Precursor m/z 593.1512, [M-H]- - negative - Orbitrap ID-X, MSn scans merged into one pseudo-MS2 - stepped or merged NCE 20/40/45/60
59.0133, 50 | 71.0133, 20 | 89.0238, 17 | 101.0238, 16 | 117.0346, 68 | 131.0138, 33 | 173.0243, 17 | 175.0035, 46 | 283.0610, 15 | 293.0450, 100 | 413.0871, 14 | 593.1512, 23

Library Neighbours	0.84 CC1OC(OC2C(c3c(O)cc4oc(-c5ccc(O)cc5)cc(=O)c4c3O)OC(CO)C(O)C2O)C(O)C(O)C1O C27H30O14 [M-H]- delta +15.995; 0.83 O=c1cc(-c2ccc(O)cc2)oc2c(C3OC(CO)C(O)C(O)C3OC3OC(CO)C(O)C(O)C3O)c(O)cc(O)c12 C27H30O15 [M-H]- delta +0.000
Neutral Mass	594.1585
Formula	C27H30O15
Precursor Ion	C27H29O15-
Np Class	Shikimates and Phenylpropanoids > Flavonoids > Flavones
Smiles	OC1C(CO)OC(OC2C(c3c(O)cc4oc(-c5ccc(O)cc5)cc(=O)c4c3O)OC(CO)C(O)C2O)C(O)C1O
Name	Meloside A
